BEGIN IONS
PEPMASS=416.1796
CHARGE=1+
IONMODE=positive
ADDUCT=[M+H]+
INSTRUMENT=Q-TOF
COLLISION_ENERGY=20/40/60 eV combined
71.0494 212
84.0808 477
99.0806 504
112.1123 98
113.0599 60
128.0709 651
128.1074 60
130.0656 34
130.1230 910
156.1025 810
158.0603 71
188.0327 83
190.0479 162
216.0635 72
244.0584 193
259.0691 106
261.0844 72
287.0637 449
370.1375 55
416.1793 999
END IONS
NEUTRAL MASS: 415.1719
PRECURSOR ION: C19H25F3N3O4+
FRAGMENTS: 287.0637 C12H10F3N2O3+; 244.0584 C11H9F3NO2+; 156.1025 C8H14NO2+; 130.1230 C7H16NO+; 128.0709 C6H10NO2+; 99.0806 C6H11O+; 84.0808 C5H10N+; 71.0494 C4H7O+
FORMULA: C19H24F3N3O4
RDBE: 8
GROUPS: lactam; urea; benzene ring; trifluoromethyl
SMILES: CCOC1CC(N(C)C(=O)NC2CCN(c3cccc(OC(F)(F)F)c3)C2=O)C1
